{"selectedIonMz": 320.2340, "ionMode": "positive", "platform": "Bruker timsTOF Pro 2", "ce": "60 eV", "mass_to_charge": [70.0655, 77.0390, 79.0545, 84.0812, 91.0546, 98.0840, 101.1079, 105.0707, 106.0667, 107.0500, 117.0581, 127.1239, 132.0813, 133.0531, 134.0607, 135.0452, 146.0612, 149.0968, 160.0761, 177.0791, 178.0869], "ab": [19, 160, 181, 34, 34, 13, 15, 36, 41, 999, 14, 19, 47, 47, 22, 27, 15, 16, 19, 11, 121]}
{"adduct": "[M+H]+", "formula": "C18H29N3O2", "fragments": "107.0500 C7H7O+, 79.0545 C6H7+, 77.0390 C6H5+", "diagnostic_ions": "91.0546 = benzyl/tropylium; 77.0390 = phenyl", "smiles": "CC(C)Oc1ccccc1CC(=O)NCCN1CCN(C)CC1"}
